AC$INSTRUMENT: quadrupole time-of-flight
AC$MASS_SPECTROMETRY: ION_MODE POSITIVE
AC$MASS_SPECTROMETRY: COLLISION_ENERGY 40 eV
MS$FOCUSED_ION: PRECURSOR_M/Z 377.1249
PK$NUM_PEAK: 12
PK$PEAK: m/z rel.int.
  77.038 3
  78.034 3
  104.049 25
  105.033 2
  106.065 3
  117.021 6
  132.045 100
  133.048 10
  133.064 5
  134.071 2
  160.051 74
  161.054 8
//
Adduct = [M+H]+
Formula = C20H16N4O4
Smiles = Cn1nnc2cc(C(=O)Nc3ccc(OCC(=O)O)c4ccccc34)ccc21
